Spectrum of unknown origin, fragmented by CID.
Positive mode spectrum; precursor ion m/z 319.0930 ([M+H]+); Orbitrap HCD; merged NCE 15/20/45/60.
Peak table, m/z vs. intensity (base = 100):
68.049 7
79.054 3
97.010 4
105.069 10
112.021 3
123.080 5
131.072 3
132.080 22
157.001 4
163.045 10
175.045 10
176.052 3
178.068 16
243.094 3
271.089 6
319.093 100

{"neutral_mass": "318.0861", "precursor_ion": "C16H19N2OS2+", "fragments": "271.089 C15H15N2OS+, 105.069 C8H9+", "neutral_losses": "CH4S (methanethiol) to 271.089", "formula": "C16H18N2OS2", "rdbe": "9", "groups": "thioether, benzene ring, pyrimidine", "smiles": "CSc1nc2c(c(=O)n1-c1cc(C)cc(C)c1)SC(C)C2"}
